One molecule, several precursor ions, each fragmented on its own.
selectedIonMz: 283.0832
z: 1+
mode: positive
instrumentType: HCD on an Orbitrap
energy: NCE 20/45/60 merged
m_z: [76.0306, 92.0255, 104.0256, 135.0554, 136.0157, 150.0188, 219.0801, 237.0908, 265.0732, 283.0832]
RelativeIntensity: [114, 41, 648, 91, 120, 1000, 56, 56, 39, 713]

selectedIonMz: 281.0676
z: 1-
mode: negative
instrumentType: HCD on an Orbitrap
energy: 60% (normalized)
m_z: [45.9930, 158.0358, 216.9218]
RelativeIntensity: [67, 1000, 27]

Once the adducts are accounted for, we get 282.0759 from 283.0832 as [M+H]+; 282.0749 from 281.0676 as [M-H]-.
Best-fit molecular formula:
C14H10N4O3
Annotate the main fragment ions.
from the [M-H]- precursor, 158.0358 C8H4N3O-; 45.9930 NO2-
Class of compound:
Benzimidazoles
Write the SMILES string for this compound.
O=C(Nc1nc2ccccc2[nH]1)c1cccc([N+](=O)[O-])c1
Known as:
N-(1H-benzo[d]imidazol-2-yl)-3-nitrobenzamide
